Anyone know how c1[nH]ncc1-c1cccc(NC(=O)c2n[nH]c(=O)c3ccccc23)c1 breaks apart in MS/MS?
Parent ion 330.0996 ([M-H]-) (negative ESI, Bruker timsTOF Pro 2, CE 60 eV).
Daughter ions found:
picco 102.035: 31.6
picco 117.034: 11.8
picco 117.047: 25.6
picco 127.029: 12.4
picco 145.041: 100.0
picco 157.040: 16.1
picco 184.052: 23.8
Ion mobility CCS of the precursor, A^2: 185.6
